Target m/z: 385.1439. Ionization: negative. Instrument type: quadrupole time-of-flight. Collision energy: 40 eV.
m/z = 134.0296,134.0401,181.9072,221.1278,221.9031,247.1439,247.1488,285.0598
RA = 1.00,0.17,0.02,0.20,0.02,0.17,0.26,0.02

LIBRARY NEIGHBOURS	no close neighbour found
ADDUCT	[M+HCOO]-
NEUTRAL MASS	340.1457
CANDIDATE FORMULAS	C16H24N2O4S (+0.1 ppm), C11H22ClF5N4 (+1.1 ppm), C15H26ClFO5 (+1.2 ppm), C20H16N6 (+6.0 ppm); 59 CHNOPSFCl formulas within 10 ppm
FORMULA	C16H24N2O4S
FRAGMENTS	247.1439 C14H19N2O2-, 221.1278 C12H17N2O2-, 134.0296 C4H8NO2S-
SMILES	CC(C)OCc1cccc(CNC(=O)N2CCS(=O)(=O)CC2)c1
